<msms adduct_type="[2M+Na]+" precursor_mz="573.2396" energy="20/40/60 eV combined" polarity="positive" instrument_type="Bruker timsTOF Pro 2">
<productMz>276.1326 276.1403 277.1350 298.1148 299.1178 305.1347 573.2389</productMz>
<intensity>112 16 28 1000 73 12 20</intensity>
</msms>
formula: C12H16F3N3O
